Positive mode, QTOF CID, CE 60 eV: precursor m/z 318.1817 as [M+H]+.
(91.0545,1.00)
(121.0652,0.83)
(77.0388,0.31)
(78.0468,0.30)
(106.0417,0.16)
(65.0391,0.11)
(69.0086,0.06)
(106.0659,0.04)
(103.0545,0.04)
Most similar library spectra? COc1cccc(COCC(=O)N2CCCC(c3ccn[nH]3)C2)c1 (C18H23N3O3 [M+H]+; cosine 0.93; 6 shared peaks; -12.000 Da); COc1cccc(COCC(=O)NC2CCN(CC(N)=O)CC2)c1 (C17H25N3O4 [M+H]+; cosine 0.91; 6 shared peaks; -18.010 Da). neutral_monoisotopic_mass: 317.1739. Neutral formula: C17H23N3O3. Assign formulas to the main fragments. 121.0652 C8H9O+, 106.0659 C7H8N+, 106.0417 C5H4N3+, 91.0545 C7H7+, 78.0468 C6H6+, 77.0388 C6H5+, 69.0086 C2HN2O+, 65.0391 C5H5+. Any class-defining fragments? 91.0545 = benzyl/tropylium; 77.0388 = phenyl. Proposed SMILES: COc1cccc(CNC(=O)CCCc2nc(C(C)C)no2)c1.
